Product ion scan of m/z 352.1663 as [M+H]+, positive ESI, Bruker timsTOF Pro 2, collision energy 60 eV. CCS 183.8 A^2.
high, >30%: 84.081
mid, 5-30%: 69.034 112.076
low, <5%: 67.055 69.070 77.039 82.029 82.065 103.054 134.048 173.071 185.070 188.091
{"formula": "C20H21N3O3", "name": "1-cyclopropanecarbonyl-3-{3-[3-(prop-2-yn-1-yloxy)phenyl]-1,2,4-oxadiazol-5-yl}piperidine", "smiles": "c1(-c2noc(C3CCCN(C(=O)C4CC4)C3)n2)cccc(OCC#C)c1"}
